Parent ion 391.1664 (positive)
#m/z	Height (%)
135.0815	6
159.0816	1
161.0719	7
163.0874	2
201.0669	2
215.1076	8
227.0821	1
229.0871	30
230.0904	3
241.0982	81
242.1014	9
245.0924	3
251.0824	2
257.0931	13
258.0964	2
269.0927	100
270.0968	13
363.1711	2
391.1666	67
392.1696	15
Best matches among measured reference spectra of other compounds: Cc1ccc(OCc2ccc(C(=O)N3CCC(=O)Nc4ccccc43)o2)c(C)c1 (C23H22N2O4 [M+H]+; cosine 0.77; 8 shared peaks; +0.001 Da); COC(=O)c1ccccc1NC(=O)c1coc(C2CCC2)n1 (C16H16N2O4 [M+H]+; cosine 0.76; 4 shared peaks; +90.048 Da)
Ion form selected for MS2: [M+H]+
Neutral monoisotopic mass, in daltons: 390.1580
Formula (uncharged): C23H22N2O4
Elemental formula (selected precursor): C23H23N2O4+
Top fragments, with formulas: 269.0927 C15H13N2O3+, 241.0982 C14H13N2O2+, 229.0871 C14H13O3+
Identify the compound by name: 4-{5-[(2,4-dimethylphenoxy)methyl]furan-2-carbonyl}-1-methyl-1,2,3,4-tetrahydroquinoxalin-2-one
Can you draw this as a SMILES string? Cc1ccc(OCc2ccc(C(=O)N3CC(=O)N(C)c4ccccc43)o2)c(C)c1
Instrument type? Bruker timsTOF Pro 2
Which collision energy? 20 eV
Collision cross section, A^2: 195.0
